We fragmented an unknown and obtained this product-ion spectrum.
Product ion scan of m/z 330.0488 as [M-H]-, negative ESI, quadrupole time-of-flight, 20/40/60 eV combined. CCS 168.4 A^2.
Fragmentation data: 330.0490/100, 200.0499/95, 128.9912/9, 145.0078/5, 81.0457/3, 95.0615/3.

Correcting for [M-H]-, the parent compound comes out at 330.0488 + 1.0073 = 331.0561 Da.
Of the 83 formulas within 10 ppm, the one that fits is C13H15ClFN3O2S (+1.0 ppm, RDBE 7).
Assign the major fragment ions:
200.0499 C7H10N3O2S-, loss of C6H4ClF
145.0078 C4H5N2O2S-, loss of C9H9ClFN
128.9912 C6H3ClF-, loss of C7H11N3O2S
81.0457 C4H5N2-, loss of C9H9ClFNO2S
Substructure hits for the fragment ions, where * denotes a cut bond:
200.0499 *C(C)(C)NS(=O)(=O)c1ccnn1C
145.0078 *S(=O)(=O)c1ccnn1C
128.9912 *c1cccc(Cl)c1F
81.0457 *c1ccnn1C
Compound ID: N-[2-(3-chloro-2-fluorophenyl)propan-2-yl]-1-methyl-1H-pyrazole-5-sulfonamide; molecular formula C13H15ClFN3O2S; SMILES Cn1nccc1S(=O)(=O)NC(C)(C)c1cccc(Cl)c1F
